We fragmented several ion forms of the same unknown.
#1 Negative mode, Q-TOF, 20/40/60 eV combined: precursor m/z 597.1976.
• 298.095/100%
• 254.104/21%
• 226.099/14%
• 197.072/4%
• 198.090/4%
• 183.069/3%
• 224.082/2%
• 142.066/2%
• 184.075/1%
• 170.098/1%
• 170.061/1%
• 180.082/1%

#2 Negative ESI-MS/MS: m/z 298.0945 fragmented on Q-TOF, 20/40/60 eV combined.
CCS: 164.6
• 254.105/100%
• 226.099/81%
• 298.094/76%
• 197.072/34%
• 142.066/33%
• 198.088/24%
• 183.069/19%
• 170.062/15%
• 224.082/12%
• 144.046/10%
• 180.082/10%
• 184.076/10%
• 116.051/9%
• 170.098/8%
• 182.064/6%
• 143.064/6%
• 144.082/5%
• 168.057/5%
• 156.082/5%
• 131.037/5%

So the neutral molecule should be 299.1024 from 597.1976 as [2M-H]-, 299.1018 from 298.0945 as [M-H]-.
Formula	C14H13N5O3
Fragments	from the [M-H]- precursor, 254.105 C13H12N5O-; 183.069 C10H7N4-; 170.062 C11H8NO-; 144.046 C9H6NO-; 142.066 C10H8N-
Smiles	O=C(O)CCC12CCC(=O)N1c1ccccc1-c1nnnn12
